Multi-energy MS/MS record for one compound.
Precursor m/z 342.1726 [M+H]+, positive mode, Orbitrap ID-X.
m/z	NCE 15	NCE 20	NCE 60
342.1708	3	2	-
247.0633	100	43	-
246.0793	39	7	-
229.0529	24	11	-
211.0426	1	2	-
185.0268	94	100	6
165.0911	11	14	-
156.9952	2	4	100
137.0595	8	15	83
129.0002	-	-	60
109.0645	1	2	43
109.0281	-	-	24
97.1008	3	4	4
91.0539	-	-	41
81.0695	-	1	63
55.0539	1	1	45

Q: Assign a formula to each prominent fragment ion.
246.0793 C10H16NO4S+, 229.0529 C10H13O4S+, 185.0268 C8H9O3S+, 165.0911 C10H13O2+, 137.0595 C8H9O2+, 129.0002 C5H5O2S+, 109.0645 C7H9O+, 91.0539 C7H7+
Which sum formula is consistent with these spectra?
C17H27NO4S
What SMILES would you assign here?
CCOc1ccc(OCC)c(S(=O)(=O)NC2CCCCCC2)c1
